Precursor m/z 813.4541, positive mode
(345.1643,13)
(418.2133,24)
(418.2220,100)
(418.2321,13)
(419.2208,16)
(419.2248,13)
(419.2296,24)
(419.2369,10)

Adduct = [2M+Na]+
Neutral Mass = 395.2321
Formula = C22H29N5O2
Fragments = 418.2220 C22H29N5NaO2+
Instrument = Bruker timsTOF Pro 2
Collision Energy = 60 eV
Ccs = 281.6
